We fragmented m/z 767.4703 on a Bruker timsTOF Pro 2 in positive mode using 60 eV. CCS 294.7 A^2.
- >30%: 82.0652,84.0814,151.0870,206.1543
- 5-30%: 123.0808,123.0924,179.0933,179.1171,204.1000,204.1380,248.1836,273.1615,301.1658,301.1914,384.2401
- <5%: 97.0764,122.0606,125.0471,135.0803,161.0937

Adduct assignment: [2M+H]+. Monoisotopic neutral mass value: 383.2321. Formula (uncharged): C21H29N5O2. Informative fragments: 84.0814 = tetrahydropyridinium (piperidine type). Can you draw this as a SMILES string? Cc1ccc(C)c(OC2CCN(C(=O)c3cn(C4CCNCC4)nn3)CC2)c1.
